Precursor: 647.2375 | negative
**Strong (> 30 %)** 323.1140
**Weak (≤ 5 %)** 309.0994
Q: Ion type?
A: [2M-H]-
Q: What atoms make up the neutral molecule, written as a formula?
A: C17H16N4O3
Q: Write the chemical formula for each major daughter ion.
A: 323.1140 C17H15N4O3-
Q: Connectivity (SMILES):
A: COc1cc(OC)cc(C(=O)Nc2cccc(-c3nnc[nH]3)c2)c1
Q: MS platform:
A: Bruker timsTOF Pro 2
Q: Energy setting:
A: 40 eV
Q: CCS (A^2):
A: 251.7
